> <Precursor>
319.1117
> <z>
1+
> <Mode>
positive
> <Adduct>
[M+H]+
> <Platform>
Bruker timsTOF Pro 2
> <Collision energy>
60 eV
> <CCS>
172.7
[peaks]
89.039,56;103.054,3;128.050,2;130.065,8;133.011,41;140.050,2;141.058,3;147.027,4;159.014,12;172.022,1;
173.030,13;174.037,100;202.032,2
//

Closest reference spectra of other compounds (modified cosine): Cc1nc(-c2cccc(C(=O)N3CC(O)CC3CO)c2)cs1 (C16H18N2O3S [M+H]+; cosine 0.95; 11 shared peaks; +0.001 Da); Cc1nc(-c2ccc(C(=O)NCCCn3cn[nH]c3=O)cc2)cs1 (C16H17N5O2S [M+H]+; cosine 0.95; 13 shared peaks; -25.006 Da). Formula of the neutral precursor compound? C16H18N2O3S. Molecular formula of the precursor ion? C16H19N2O3S+. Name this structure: methyl 2-{N-methyl-1-[3-(2-methyl-1,3-thiazol-4-yl)phenyl]formamido}propanoate. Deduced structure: COC(=O)C(C)N(C)C(=O)c1cccc(-c2csc(C)n2)c1.
